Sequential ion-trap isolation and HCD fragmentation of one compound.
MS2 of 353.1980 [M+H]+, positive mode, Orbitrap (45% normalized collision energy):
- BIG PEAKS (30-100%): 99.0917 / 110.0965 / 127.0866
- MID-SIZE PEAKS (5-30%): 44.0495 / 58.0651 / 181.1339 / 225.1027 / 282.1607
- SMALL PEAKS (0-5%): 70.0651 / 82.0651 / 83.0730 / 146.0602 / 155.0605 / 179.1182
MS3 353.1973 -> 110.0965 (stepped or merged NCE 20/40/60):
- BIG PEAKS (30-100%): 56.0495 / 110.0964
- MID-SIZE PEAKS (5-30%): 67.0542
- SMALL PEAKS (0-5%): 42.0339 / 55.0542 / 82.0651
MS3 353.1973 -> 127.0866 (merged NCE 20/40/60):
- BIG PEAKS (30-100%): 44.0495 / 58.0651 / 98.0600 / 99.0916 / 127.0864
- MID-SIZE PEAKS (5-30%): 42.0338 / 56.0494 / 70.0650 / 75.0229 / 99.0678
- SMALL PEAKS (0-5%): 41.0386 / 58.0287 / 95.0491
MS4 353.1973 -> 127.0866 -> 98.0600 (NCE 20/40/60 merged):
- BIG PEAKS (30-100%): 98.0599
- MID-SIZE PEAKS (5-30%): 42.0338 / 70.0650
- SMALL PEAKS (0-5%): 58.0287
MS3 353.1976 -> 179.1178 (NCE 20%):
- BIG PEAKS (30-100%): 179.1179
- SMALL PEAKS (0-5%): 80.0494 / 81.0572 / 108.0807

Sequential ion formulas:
C20H25N4O2+ -(C13H13N3O2)-> C7H12N+
C20H25N4O2+ -(C14H14N2O)-> C6H11N2O+ -(CH3N)-> C5H8NO+
C20H25N4O2+ -(C10H10N2O)-> C10H15N2O+
Formula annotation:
C20H24N4O2
Predicted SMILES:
CN1CCC(N2CCC(NC(=O)c3nccc4ccccc34)CC2)C1=O
